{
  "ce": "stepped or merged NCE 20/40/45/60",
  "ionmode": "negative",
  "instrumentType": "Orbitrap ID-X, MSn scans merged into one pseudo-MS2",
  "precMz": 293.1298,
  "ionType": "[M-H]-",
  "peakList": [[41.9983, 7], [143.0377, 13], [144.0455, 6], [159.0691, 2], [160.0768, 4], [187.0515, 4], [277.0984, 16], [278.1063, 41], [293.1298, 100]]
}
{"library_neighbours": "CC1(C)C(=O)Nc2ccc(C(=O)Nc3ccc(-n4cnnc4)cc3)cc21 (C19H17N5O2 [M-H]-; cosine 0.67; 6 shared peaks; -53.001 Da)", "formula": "C18H18N2O2", "diagnostic_ions": "41.9983 = cyanate", "smiles": "CC1(C)C(=O)Nc2cc(C(=O)NCc3ccccc3)ccc21"}
